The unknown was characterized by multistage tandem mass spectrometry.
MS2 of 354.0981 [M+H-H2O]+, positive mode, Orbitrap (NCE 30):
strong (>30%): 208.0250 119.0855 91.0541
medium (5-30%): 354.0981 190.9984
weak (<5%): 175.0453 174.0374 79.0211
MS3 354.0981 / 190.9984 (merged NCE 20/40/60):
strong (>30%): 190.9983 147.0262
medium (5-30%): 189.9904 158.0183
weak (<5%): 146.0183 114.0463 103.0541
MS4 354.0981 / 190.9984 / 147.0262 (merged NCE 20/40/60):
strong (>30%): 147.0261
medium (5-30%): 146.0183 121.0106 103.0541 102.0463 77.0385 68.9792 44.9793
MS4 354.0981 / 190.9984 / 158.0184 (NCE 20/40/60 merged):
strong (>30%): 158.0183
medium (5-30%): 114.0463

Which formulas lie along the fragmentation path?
C20H20NOS2+, minus C10H13NO gives C10H7S2+, minus CS gives C9H7S+
C20H20NOS2+, minus C10H13NO gives C10H7S2+, minus HS gives C10H6S+
1. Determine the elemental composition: C20H21NO2S2
2. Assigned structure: CCC(C(=O)NCc1ccc(C(O)c2ccsc2)s1)c1ccccc1
